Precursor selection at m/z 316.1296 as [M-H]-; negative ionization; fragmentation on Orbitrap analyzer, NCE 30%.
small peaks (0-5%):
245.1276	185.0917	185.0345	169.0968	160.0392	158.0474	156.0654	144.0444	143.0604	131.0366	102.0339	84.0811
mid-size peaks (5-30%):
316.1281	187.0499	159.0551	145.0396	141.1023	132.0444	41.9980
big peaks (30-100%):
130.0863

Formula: C16H19N3O4. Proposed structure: CC(C)CC(NC(=O)Cn1ncc2ccccc2c1=O)C(=O)O.
